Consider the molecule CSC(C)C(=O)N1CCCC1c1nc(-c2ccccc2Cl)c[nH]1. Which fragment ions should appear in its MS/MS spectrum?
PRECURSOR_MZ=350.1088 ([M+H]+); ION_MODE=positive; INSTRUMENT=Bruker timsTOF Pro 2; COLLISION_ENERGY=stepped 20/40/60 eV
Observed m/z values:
intense (30-100%): 350.1096, 231.0690
moderate (5-30%): 229.0534, 216.0455, 179.0378, 117.0578
faint (0-5%): 248.0955, 218.0609, 196.0993, 195.0923, 192.0454, 191.0379, 181.0768, 152.0270, 125.0159, 70.0659
CCS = 181.9
